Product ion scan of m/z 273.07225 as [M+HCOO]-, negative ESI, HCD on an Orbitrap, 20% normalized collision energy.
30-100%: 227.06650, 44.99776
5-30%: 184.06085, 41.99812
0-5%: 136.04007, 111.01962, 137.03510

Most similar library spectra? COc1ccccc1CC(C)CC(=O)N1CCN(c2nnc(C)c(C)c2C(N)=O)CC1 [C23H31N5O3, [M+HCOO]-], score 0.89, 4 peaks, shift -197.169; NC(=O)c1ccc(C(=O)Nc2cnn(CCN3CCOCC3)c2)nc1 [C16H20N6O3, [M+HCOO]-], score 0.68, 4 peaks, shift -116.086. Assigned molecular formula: C9H12N2O5. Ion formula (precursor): C10H13N2O7-. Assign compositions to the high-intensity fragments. 227.06650 C9H11N2O5-, 184.06085 C8H10NO4-, 136.04007 C7H6NO2-, 41.99812 CNO-. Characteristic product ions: 41.99812 = cyanate. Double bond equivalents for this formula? 5. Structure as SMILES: C1C(O)C(CO)OC1n1ccc(=O)[nH]c1=O. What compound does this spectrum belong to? 2'-DEOXYURIDINE. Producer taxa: Homo sapiens, Escherichia coli.
